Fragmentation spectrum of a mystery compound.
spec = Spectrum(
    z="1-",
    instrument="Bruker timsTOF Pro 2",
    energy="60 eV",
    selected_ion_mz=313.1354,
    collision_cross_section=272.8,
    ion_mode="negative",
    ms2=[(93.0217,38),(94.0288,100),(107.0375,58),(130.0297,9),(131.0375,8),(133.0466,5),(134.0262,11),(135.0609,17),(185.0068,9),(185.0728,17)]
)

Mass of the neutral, [M-H]- basis: 313.1354 + 1.0073 = 314.1427 Da
Elemental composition C18H19FN2O2 (-1.2 ppm, RDBE 10), picked from 40 formulas within 10 ppm.
MS2 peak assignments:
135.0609 C9H8F-, loss of C9H10N2O2
134.0262 C7H4NO2-, loss of C11H14FN
133.0466 C9H6F-, loss of C9H12N2O2
94.0288 C5H4NO-, loss of C13H14FNO
93.0217 C5H3NO-, loss of C13H15FNO
Structural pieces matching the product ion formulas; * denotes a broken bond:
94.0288 *c1ccc[nH]c1=O
93.0217 *c1ccc[nH]c1=O
Taken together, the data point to c1cc(F)ccc1CC1CCN(C(=O)c2ccc[nH]c2=O)CC1 (C18H19FN2O2).
